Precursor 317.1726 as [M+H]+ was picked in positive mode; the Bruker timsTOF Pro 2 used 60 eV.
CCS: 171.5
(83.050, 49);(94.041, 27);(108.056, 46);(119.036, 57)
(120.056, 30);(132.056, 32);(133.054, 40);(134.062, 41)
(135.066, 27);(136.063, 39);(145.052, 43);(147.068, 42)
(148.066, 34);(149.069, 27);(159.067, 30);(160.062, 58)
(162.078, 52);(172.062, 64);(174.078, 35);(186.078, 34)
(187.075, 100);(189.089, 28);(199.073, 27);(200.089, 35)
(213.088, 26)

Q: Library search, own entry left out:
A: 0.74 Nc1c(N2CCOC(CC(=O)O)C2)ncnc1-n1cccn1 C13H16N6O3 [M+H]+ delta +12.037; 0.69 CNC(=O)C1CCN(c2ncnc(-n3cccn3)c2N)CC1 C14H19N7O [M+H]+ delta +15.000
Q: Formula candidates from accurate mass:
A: C15H20N6O2 (+1.7 ppm), C14H25ClN4O2 (-4.0 ppm), C9H22F2N6O4 (-5.5 ppm), C23H21F (+8.2 ppm); 32 CHNOPSFCl formulas within 10 ppm
Q: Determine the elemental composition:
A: C15H20N6O2
Q: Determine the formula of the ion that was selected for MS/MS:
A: C15H21N6O2+
Q: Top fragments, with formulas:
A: 172.062 C8H6N5+; 162.078 C7H8N5+; 160.062 C7H6N5+; 119.036 C5H3N4+; 83.050 C5H7O+
Q: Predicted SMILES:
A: c1nc(N2CC(C)OC3(CCOC3)C2)c(N)c(-n2cccn2)n1
